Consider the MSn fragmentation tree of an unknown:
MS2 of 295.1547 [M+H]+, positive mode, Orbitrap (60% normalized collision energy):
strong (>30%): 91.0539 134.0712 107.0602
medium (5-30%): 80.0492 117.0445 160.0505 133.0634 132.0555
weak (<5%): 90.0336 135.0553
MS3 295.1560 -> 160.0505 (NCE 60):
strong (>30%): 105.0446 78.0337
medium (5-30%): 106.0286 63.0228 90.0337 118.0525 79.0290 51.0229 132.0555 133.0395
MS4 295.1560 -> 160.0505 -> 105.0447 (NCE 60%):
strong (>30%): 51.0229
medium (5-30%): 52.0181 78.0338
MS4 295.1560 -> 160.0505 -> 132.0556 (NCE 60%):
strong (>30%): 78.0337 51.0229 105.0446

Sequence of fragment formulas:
C17H19N4O+ -(C9H13N)-> C8H6N3O+ -(C2HNO)-> C6H5N2+
C17H19N4O+ -(C9H13N)-> C8H6N3O+ -(CO)-> C7H6N3+
From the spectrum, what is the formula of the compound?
C17H18N4O
Assigned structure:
CC(CNC(=O)Nc1ccc2[nH]ncc2c1)c1ccccc1
